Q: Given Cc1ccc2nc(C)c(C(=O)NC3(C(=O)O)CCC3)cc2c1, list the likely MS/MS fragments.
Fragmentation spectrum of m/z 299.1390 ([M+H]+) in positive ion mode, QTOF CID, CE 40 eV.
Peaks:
156.0816 : 999 "C11H10N+"; 184.0769 : 971 "C12H10NO+"; 157.0890 : 624 "C11H11N+"; 225.1032 : 341 "C14H13N2O+"; 212.0958 : 243 "C13H12N2O+"; 186.0924 : 207 "C12H12NO+"; 253.1341 : 109 "C16H17N2O+"; 227.1190 : 86 "C14H15N2O+"
